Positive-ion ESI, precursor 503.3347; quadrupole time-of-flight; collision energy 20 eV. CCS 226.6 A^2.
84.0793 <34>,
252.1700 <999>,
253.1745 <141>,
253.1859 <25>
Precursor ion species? [2M+H]+
Molecule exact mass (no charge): 251.1634
Give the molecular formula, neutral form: C13H21N3O2
Enter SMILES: CCC(C)c1cc(C(=O)N2CCC(CN)C2)on1
